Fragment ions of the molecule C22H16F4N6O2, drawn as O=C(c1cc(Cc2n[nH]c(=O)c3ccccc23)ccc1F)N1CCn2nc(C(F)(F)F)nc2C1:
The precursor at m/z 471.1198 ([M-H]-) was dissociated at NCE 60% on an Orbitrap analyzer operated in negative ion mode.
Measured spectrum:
41.998 | 16 <CNO->; 67.030 | 100; 102.035 | 13; 136.012 | 40 <C3HF3N3->; 145.040 | 8 <C8H5N2O->; 162.028 | 8 <C5H3F3N3->; 191.018 | 15; 233.071 | 24; 236.020 | 5; 237.027 | 18; 250.035 | 37; 252.038 | 8; 253.077 | 11; 265.033 | 8; 395.074 | 33; 423.080 | 9 <C20H10F3N6O2->
